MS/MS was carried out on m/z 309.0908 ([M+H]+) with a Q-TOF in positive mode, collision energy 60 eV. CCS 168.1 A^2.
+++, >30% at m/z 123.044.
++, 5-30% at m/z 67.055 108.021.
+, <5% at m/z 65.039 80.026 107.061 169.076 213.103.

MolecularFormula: C14H16N2O4S. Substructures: amide; aniline nitrogen; sulfonamide; benzene ring; furan. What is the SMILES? CCc1ccc(C(=O)Nc2ccccc2NS(C)(=O)=O)o1.
